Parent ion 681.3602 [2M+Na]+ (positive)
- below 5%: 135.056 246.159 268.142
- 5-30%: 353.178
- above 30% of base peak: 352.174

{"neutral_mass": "329.1852", "formula": "C17H23N5O2", "smiles": "C1Cc2[nH]nc(C(=O)NC3(c4noc(C)n4)CCCCCC3)c2C1", "instrument": "Bruker timsTOF Pro 2", "collision_energy": "20/40/60 eV combined", "ccs": "262.3"}
